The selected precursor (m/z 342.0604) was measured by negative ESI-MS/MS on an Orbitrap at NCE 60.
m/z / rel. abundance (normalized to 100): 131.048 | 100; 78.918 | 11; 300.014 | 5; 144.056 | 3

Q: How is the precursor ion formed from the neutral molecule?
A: [M-H]-
Q: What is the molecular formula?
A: C17H18BrN3
Q: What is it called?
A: N-[(4-BROMOPHENYL)METHYL]-1-(PROPAN-2-YL)-1H-1,3-BENZODIAZOL-2-AMINE
Q: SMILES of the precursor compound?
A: CC(C)n1c(NCc2ccc(Br)cc2)nc2ccccc21
